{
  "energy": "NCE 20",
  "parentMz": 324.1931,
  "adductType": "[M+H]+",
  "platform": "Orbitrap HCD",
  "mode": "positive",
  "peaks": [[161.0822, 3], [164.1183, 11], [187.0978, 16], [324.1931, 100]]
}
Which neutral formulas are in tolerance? C17H21N7 (-0.1 ppm), C13H26FN3O5 (+0.5 ppm), C16H25N3O4 (+4.1 ppm), C16H25F4NO (-4.3 ppm); 13 CHNOPSFCl formulas within 5 ppm
Elemental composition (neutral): C17H21N7
Canonical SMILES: CCc1c(C)ncnc1N1CCN(c2nccn3nccc23)CC1
